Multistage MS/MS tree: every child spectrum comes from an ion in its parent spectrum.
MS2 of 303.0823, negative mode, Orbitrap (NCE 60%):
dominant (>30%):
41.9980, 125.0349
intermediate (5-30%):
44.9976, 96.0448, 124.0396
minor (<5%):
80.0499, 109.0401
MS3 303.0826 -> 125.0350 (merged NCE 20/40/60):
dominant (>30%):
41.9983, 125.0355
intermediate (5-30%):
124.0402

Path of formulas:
C11H15N2O8- -(C6H10O6)-> C5H5N2O2-
Q: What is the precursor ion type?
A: [M+HCOO]-
Q: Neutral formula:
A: C10H14N2O6
Q: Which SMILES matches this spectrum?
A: Cc1cn(C2OC(CO)C(O)C2O)c(=O)[nH]c1=O
Q: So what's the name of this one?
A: 5-Methyluridine
